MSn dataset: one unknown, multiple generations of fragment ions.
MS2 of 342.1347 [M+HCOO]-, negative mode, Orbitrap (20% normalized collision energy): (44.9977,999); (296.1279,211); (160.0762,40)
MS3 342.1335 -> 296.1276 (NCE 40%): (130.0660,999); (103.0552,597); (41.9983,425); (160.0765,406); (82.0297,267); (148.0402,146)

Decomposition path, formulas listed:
C19H20NO5- -(CH2O2)-> C18H18NO3-
FORMULA: C18H19NO3
CLASS: Phenylpropanoids and polyketides > Cinnamic acids and derivatives > Cinnamic acid amides
NAME: (-)-aegeline
SMILES: COc1ccc(C(O)CNC(=O)C=Cc2ccccc2)cc1
MAIN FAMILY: Rutaceae
